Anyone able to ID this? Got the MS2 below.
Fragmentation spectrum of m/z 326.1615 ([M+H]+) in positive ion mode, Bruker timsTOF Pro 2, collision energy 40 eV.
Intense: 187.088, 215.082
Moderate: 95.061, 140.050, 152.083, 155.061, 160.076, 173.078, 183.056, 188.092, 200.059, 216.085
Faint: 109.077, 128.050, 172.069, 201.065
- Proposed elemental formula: C17H19N5O2
- Does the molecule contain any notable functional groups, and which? methoxy, urea, benzene ring, pyridine, pyrazole
- Structure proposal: COc1cc(CNC(=O)NCc2cnn(C)c2)c2ccccc2n1
